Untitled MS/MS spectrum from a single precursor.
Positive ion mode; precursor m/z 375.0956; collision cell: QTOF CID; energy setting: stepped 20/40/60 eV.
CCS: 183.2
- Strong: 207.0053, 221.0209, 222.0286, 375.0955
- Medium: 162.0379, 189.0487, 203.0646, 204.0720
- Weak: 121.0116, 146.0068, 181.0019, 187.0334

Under [M+H]+, neutral M equals 375.0956 - 1.0073 = 374.0883 Da.
At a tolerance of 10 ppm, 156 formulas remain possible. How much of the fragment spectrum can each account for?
C15H19ClN2O7 +0.7 ppm, 100%
C14H11FN8O4 -1.1 ppm, 100%
C17H18N4O2S2 +3.2 ppm, 100%
Coverage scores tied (C17H18N4O2S2, C15H19ClN2O7); formula set to C17H18N4O2S2 (+3.2 ppm, RDBE 11).
Identify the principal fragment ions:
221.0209 C10H9N2S2+, loss of C7H10N2O2
207.0053 C9H7N2S2+, loss of C8H12N2O2
189.0487 C10H9N2S+, loss of C7H10N2O2S
187.0334 C10H7N2S+, loss of C7H12N2O2S
146.0068 C8H4NS+, loss of C9H15N3O2S
Give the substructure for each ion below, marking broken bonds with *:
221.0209 *Sc1nc(C)nc2sc3c(c12)CCC3
207.0053 *Sc1nc(*)nc2sc3c(c12)CCC3
189.0487 *c1nc(C)nc2sc3c(c12)CCC3
187.0334 *c1nc(C)nc2sc3c(c12)CCC3
Verdict: Cc1nc(SCc2cc(=O)n(C)c(=O)n2C)c2c3c(sc2n1)CCC3 (formula C17H18N4O2S2).
